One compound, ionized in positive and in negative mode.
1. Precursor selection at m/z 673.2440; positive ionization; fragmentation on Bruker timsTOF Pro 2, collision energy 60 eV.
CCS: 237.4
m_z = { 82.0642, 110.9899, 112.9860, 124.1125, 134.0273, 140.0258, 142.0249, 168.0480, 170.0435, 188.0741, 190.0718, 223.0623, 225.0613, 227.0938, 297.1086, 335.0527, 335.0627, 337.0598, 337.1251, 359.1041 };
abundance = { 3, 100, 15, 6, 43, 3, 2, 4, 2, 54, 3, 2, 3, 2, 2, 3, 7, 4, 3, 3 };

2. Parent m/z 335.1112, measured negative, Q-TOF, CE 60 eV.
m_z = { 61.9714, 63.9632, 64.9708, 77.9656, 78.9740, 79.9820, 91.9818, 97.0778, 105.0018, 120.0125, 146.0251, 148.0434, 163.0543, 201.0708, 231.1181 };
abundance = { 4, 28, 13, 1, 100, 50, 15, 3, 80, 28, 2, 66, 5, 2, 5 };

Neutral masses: 336.1184 from 673.2440 as [2M+H]+; 336.1185 from 335.1112 as [M-H]-.
{"formula": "C13H24N2O4S2", "fragments": "from the [M-H]- precursor, 148.0434 C5H10NO2S-; 105.0018 C3H5O2S-; 79.9820 H2NO2S-; 78.9740 HNO2S-; 63.9632 O2S-", "smiles": "O=S(=O)(CC1CCC1)NC1CCCN(S(=O)(=O)C2CC2)C1"}
